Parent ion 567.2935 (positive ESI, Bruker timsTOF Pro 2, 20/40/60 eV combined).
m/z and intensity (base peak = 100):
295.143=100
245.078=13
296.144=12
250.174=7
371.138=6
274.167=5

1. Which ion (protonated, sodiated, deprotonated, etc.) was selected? [2M+Na]+
2. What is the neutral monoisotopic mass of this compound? 272.1525
3. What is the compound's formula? C16H20N2O2
4. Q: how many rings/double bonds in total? 8
